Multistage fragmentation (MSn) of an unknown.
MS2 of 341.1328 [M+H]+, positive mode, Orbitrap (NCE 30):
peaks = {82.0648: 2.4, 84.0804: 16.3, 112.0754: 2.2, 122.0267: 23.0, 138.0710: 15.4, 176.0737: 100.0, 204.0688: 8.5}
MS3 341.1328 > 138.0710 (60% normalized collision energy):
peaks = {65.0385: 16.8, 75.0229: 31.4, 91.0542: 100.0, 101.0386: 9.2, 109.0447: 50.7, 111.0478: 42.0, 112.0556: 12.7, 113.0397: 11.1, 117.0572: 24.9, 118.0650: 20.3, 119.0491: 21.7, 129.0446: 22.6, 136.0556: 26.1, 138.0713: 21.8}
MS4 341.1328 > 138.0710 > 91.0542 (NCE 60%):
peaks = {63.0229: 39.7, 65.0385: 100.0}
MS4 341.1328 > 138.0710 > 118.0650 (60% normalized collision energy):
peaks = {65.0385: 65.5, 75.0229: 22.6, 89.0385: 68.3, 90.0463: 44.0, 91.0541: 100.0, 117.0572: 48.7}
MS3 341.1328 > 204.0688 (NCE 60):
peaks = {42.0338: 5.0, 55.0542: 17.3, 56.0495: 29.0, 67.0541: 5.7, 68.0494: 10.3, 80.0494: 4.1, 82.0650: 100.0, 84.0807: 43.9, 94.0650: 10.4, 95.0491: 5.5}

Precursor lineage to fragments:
C16H22FN2O3S+ -(C8H13NO3S)-> C8H9FN+ -(CH2FN)-> C7H7+
C16H22FN2O3S+ -(C8H13NO3S)-> C8H9FN+ -(FH)-> C8H8N+
C16H22FN2O3S+ -(C8H8FN)-> C8H14NO3S+
- Formula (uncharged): C16H21FN2O3S
- Proposed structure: CCS(=O)(=O)N1CCC(C(=O)N2CCc3cc(F)ccc32)CC1
